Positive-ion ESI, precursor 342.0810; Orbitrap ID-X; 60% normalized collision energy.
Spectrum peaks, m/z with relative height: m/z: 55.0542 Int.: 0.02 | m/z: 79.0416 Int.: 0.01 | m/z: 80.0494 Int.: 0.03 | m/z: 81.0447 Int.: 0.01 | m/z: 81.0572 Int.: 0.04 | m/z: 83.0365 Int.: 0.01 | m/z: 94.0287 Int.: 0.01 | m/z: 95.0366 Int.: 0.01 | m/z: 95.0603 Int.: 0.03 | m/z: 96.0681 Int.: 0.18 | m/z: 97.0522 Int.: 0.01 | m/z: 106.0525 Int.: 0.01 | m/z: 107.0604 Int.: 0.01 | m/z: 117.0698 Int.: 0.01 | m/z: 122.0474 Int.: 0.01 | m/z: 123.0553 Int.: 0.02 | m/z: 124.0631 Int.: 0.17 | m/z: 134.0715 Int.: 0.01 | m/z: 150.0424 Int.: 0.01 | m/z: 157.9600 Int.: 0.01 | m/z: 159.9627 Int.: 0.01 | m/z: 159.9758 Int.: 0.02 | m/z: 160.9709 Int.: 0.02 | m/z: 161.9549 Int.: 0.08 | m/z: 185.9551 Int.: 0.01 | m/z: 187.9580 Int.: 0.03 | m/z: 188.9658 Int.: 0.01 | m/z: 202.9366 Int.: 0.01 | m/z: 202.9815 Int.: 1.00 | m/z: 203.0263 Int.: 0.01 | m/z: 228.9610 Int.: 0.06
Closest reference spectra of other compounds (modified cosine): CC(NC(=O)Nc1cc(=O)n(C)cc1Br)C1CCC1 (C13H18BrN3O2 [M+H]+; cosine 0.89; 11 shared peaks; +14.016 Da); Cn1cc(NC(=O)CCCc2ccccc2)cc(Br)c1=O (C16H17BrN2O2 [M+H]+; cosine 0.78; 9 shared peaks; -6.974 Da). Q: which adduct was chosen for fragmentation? [M+H]+. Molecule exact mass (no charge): 341.0739. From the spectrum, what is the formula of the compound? C14H20BrN3O2. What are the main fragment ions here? 202.9815 C6H8BrN2O+, 124.0631 C6H8N2O+, 96.0681 C5H8N2+. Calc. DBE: 6. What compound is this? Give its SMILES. CC(C)C1(CNC(=O)Nc2cc(=O)n(C)cc2Br)CC1.
